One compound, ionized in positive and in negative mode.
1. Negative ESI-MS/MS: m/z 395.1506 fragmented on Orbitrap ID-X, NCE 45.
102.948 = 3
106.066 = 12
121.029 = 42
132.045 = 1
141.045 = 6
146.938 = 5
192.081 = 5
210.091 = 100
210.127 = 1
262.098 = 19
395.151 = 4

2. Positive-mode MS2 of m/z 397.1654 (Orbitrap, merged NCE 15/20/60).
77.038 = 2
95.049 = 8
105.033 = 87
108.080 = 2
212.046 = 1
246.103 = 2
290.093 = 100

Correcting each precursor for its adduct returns 396.1579 from 395.1506 as [M-H]-, 396.1581 from 397.1654 as [M+H]+.
1. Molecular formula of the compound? C24H20N4O2
2. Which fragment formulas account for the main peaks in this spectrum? from the [M-H]- precursor, 262.098 C16H12N3O-, 141.045 C9H5N2-, 106.066 C7H8N-
3. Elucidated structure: Cc1ccccc1NC(=O)c1cnn(-c2ccccc2)c1NC(=O)c1ccccc1
